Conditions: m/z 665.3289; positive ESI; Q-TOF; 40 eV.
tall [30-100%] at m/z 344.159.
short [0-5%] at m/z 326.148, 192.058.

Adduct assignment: [2M+Na]+. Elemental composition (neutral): C16H23N3O4. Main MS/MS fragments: 344.159 C16H23N3NaO4+.
